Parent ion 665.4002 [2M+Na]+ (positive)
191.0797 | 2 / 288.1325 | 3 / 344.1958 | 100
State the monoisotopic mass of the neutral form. 321.2052. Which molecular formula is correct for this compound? C17H27N3O3. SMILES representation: CCC(C)c1cc(C(=O)NCCC(=O)N2CCCCCC2)on1. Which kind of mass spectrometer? Bruker timsTOF Pro 2. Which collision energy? stepped 20/40/60 eV. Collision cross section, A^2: 261.6.
